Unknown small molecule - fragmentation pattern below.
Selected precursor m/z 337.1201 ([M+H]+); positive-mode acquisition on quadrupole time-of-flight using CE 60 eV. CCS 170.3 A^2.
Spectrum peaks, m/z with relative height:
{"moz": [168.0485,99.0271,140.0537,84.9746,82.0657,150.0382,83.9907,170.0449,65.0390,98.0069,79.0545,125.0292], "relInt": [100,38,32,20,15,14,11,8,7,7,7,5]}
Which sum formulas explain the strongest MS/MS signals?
83.9907 C3H2NS+; 82.0657 C5H8N+; 65.0390 C5H5+
Which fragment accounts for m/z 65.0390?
C5H5+
Neutral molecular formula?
C14H19F3N2O2S
Translate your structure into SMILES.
CC(C)Cc1nc(C(=O)N2CCCC(O)(C(F)(F)F)C2)cs1
